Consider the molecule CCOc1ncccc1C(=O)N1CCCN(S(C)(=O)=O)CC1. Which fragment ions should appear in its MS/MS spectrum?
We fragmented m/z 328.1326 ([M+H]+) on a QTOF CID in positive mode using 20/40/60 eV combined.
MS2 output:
High (above 30% of base peak):
122.024 / 150.056 / 179.086 / 94.029 / 300.102
Mid (5-30%):
328.133 / 101.107
Low (below 5%):
99.092 / 124.037 / 181.083 / 66.034
